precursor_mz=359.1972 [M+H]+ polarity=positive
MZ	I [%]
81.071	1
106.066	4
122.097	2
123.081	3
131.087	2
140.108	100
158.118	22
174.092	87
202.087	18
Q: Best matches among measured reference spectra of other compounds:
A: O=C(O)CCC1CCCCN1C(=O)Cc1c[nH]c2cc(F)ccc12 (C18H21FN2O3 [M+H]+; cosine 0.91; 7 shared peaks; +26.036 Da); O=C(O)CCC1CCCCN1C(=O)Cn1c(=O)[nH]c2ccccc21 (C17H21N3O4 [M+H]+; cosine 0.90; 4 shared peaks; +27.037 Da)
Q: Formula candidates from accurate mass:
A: C20H26N2O4 (+1.9 ppm), C17H30ClF3O2 (+3.6 ppm), C14H28F2N2O6 (-4.5 ppm), C18H23FN6O (-5.1 ppm); 55 CHNOPSFCl formulas within 10 ppm
Q: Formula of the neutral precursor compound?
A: C20H26N2O4
Q: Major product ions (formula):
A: 174.092 C11H12NO+, 158.118 C8H16NO2+, 140.108 C8H14NO+
Q: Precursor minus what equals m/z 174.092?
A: C9H15NO3
Q: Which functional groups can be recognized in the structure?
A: carboxylic acid, amide, lactam, benzene ring, piperidine
Q: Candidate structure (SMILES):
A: O=C(O)CCC1CCCCN1C(=O)Cc1ccc(N2CCCC2=O)cc1
Q: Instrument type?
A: Bruker timsTOF Pro 2
Q: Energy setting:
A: 40 eV
Q: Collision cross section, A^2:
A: 185.9
